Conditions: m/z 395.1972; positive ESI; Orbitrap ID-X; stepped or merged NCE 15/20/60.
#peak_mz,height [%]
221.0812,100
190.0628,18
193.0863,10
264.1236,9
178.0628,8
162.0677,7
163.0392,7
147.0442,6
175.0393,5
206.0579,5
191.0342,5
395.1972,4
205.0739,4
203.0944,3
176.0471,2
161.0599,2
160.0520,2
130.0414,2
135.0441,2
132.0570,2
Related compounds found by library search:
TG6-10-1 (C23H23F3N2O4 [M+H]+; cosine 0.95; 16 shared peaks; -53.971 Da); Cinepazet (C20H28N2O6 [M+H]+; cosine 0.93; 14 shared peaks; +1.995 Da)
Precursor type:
[M+H]+
MolecularFormula:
C23H26N2O4
Please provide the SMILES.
COc1cc(C=CC(=O)NCCn2c(C)cc3ccccc32)cc(OC)c1OC
What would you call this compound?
TG4-155
